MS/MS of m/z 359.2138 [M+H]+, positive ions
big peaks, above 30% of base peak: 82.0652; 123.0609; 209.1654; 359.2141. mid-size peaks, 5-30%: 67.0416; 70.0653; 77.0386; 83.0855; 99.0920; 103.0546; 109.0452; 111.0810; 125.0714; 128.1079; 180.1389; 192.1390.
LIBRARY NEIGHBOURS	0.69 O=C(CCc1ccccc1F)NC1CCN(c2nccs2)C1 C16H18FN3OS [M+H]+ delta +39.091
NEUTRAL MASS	358.2057
FORMULA	C21H27FN2O2
SMILES	CCCC1CC1C(=O)N1CC2C(C1)C2NC(=O)CCc1ccccc1F
INSTRUMENT	Bruker timsTOF Pro 2
COLLISION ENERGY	stepped 20/40/60 eV
CCS	197.8
